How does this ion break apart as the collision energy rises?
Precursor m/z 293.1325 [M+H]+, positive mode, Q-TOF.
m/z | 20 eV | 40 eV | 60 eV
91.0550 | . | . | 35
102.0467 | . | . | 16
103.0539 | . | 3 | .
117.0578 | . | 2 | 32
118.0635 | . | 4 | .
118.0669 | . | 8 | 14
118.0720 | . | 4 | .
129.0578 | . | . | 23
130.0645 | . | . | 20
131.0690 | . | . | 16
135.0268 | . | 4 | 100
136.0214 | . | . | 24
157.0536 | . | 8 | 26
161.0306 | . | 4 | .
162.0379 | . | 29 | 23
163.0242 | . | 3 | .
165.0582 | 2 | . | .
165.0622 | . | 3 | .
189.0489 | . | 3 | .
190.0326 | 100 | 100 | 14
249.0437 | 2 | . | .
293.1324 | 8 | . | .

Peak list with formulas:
190.0326 C10H8NOS+; 162.0379 C9H8NS+
What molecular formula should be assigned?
C15H20N2O2S
Putative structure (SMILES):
c1[nH]cc(-c2ccc(C)s2)c1C(=O)NC(CO)C(C)C
Putative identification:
N-[(2S)-1-hydroxy-3-methylbutan-2-yl]-4-(5-methylthiophen-2-yl)-1H-pyrrole-3-carboxamide
